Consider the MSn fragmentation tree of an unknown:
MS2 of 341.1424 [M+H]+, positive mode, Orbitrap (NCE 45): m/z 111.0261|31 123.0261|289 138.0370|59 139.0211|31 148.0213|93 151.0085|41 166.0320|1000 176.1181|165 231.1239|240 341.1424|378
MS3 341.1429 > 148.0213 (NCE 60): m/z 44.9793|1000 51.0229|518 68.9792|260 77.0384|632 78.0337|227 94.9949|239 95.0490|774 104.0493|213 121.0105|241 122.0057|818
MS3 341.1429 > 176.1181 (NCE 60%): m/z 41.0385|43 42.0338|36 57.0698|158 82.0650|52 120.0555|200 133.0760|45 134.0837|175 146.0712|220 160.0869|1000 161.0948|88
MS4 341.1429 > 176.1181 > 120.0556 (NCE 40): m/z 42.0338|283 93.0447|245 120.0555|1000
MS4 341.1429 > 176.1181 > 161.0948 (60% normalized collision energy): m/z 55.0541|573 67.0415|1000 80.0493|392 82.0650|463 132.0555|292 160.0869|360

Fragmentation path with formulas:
C18H21N4OS+ -(C10H15N3O)-> C8H6NS+
C18H21N4OS+ -(C8H7NOS)-> C10H14N3+ -(C4H8)-> C6H6N3+
C18H21N4OS+ -(C8H7NOS)-> C10H14N3+ -(CH3)-> C9H11N3+
{"formula": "C18H20N4OS", "smiles": "CC(C)(C)c1cn2nc(C(=O)N3CCc4sccc4C3)ccc2n1"}
